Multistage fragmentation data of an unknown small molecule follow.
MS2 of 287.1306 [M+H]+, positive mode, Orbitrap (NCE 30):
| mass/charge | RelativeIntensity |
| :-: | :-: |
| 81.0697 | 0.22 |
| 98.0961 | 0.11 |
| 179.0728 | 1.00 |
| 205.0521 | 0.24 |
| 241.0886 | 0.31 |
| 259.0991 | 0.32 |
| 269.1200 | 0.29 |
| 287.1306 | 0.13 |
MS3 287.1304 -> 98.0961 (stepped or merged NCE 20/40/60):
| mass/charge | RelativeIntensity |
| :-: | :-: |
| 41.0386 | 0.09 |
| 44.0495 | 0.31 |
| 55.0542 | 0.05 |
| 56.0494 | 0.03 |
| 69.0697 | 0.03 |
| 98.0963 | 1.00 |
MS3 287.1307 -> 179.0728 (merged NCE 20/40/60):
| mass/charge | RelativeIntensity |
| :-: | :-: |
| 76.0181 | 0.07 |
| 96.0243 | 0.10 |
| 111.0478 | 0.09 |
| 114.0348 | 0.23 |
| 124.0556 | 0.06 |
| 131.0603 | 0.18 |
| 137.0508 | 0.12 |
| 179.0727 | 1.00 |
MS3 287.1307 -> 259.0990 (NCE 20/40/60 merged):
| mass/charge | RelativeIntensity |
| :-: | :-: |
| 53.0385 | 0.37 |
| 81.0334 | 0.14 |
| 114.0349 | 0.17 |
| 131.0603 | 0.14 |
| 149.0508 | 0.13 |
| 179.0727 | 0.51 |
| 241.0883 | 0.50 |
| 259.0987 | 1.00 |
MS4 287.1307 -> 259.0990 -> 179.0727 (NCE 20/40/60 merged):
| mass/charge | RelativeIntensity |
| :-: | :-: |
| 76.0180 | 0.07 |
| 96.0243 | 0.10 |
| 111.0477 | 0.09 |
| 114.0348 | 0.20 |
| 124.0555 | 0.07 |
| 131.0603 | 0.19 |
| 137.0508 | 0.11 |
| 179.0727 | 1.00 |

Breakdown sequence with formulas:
C15H16FN4O+ -(C9H4FN3O)-> C6H12N+
C15H16FN4O+ -(C7H8O)-> C8H8FN4+
C15H16FN4O+ -(C2H4)-> C13H12FN4O+ -(C5H4O)-> C8H8FN4+
Question: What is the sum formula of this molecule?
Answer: C15H15FN4O
Question: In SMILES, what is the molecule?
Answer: O=C(Nc1ccn(-c2ncccc2F)n1)C1CC12CCC2
